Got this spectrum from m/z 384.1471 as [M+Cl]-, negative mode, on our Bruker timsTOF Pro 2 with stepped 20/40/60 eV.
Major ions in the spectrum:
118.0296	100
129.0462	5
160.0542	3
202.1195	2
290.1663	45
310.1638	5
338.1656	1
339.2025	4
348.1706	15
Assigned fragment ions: 348.1706 C21H22N3O2-; 290.1663 C19H20N3-; 118.0296 C7H4NO-
Which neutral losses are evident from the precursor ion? ClH (hydrogen chloride) to 348.1706
Proposed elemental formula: C21H23N3O2
Determine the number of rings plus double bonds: 12
Structural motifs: amide; tertiary amine; nitrile; benzene ring; pyrrolidine
Top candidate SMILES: N#Cc1cccc(OCC(=O)NCc2cccc(CN3CCCC3)c2)c1
